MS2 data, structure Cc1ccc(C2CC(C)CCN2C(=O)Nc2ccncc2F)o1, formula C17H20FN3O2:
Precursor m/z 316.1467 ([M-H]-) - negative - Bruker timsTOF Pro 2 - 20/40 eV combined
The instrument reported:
x = [104.0497, 136.1119, 149.0962, 178.1237]
height = [171, 653, 122, 999]
CCS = 181.0
